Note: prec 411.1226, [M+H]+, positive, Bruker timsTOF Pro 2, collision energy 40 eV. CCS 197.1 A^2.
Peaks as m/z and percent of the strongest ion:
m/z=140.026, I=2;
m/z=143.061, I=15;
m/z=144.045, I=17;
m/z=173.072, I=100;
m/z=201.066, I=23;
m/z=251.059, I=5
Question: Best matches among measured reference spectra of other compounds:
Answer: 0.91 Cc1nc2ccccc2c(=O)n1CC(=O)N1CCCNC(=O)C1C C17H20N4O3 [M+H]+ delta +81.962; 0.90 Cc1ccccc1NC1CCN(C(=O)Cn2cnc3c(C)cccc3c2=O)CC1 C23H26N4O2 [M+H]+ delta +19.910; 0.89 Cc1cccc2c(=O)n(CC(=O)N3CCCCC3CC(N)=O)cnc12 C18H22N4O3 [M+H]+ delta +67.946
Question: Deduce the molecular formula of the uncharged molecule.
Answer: C21H19ClN4O3
Question: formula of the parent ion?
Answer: C21H20ClN4O3+
Question: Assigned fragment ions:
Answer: 251.059 C12H12ClN2O2+; 201.066 C11H9N2O2+; 173.072 C10H9N2O+; 144.045 C9H6NO+; 143.061 C9H7N2+
Question: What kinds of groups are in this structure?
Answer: amide, lactam, benzene ring, pyrimidine, aryl chloride
Question: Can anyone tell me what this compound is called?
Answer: N-[1-(4-chlorophenyl)-2-oxopyrrolidin-3-yl]-2-(2-methyl-4-oxo-3,4-dihydroquinazolin-3-yl)acetamide
Question: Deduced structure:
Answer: Cc1nc2ccccc2c(=O)n1CC(=O)NC1CCN(c2ccc(Cl)cc2)C1=O
